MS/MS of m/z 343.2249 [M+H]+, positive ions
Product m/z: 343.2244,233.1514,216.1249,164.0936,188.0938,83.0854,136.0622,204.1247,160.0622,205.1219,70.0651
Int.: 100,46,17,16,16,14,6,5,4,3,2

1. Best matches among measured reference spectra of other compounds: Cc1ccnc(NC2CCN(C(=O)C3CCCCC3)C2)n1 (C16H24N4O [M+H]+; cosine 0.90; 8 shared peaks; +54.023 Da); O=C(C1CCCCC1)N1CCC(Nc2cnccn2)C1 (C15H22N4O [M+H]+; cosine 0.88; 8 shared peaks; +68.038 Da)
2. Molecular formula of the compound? C18H26N6O
3. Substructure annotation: amide, pyrrolidine, imidazole, pyrimidine
4. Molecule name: N-(1-cyclohexanecarbonylpyrrolidin-3-yl)-9-ethyl-9H-purin-6-amine
5. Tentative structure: CCn1cnc2c(NC3CCN(C(=O)C4CCCCC4)C3)ncnc21
6. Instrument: Bruker timsTOF Pro 2
7. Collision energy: 20/40/60 eV combined
8. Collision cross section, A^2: 186.0
